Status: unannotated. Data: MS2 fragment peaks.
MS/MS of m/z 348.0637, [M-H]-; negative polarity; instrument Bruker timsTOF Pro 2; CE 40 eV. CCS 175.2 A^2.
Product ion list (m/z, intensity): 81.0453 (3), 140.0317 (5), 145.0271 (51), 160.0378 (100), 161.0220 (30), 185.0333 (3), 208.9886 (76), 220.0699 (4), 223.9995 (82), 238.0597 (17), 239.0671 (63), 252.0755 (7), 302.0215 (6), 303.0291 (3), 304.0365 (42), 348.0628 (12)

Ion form [M-H]-; neutral M computed as 348.0637 + 1.0073 = 349.0710.
Accurate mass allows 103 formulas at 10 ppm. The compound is C13H14F3N3O3S (+0.5 ppm, 7 rings plus double bonds).
Diagnostic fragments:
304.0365 C11H9F3N3O2S-, loss of C2H4O
302.0215 C11H7F3N3O2S-, loss of C2H6O
223.9995 C7H5F3NO2S-, loss of C6H8N2O
208.9886 C7H4F3O2S-, loss of C6H9N3O
145.0271 C7H4F3-, loss of C6H9N3O3S
81.0453 C4H5N2-, loss of C9H8F3NO3S
Fragment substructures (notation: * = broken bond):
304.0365 *n1nc(NS(=O)(=O)c2ccc(C(F)(F)F)cc2)cc1C
302.0215 *n1nc(NS(=O)(=O)c2ccc(C(F)(F)F)cc2)cc1C
223.9995 *NS(=O)(=O)c1ccc(C(F)(F)F)cc1
208.9886 *S(=O)(=O)c1ccc(C(F)(F)F)cc1
The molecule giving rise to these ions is Cc1cc(NS(=O)(=O)c2ccc(C(F)(F)F)cc2)nn1CCO (C13H14F3N3O3S).
